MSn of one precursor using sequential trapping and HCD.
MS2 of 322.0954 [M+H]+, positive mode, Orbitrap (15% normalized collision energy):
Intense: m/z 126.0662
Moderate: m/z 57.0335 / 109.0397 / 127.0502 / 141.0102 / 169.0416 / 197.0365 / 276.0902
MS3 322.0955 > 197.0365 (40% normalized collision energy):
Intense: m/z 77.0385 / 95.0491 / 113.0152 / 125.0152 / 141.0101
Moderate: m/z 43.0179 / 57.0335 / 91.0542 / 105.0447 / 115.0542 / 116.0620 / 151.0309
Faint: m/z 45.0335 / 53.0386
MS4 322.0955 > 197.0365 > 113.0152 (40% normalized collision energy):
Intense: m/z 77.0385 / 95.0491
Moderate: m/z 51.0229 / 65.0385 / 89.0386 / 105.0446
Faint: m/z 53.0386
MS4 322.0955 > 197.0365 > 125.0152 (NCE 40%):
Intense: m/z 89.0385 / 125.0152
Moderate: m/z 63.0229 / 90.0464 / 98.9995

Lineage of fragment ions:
C15H17ClN3O3+ -(C5H7N3O)-> C10H10ClO2+ -(C4H4O2)-> C6H6Cl+
C15H17ClN3O3+ -(C5H7N3O)-> C10H10ClO2+ -(C3H4O2)-> C7H6Cl+
Q: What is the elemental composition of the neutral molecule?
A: C15H16ClN3O3
Q: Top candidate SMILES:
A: c1cc(C(CC)(NC(=O)c2cc(C)[nH]n2)C(=O)O)ccc1Cl
